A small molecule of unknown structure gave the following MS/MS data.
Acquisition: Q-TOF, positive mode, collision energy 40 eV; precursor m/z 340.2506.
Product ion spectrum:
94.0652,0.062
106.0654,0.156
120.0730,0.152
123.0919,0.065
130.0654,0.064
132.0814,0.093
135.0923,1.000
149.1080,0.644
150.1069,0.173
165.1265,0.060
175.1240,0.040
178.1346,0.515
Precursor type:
[M+H]+
Determine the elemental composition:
C20H29N5
Translate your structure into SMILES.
CN(Cc1ccnc(N(C)C)c1)CC1CCN(C)C1c1cccnc1
